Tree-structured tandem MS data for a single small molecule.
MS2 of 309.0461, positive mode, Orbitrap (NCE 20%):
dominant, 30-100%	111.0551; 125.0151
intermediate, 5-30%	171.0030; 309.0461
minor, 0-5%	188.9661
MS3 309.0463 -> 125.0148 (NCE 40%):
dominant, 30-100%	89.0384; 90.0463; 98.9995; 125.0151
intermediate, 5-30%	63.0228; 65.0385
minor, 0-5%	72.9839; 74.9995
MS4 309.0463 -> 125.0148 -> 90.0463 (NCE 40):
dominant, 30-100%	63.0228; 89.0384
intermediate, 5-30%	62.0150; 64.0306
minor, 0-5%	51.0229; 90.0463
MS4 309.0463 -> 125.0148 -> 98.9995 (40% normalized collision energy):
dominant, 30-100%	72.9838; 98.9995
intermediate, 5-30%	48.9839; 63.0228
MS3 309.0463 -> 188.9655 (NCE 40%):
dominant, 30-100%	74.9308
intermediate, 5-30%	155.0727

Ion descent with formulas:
C14H14ClN2O2S+ -(C7H8N2O2S)-> C7H6Cl+ -(Cl)-> C7H6+
C14H14ClN2O2S+ -(C7H8N2O2S)-> C7H6Cl+ -(C2H2)-> C5H4Cl+
Adduct: [M+H]+
Formula: C14H13ClN2O2S
Smiles: O=C(CSCc1ccccc1Cl)NN=Cc1ccco1
